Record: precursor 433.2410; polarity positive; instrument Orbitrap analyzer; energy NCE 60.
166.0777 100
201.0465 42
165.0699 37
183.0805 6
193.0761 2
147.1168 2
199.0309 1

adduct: [M+H]+
neutral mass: 432.2332
candidate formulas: C24H34FN2O2P (-1.1 ppm), C28H33ClN2 (+1.1 ppm), C13H31F3N10OS (-4.1 ppm), C16H36N2O11 (+4.2 ppm); 51 CHNOPSFCl formulas within 5 ppm
formula: C28H33ClN2
fragments: 201.0465 C13H10Cl+, 166.0777 C13H10+, 165.0699 C13H9+
smiles: CC(C)(C)c1ccc(CN2CCN(C(c3ccccc3)c3ccc(Cl)cc3)CC2)cc1
name: Buclizine
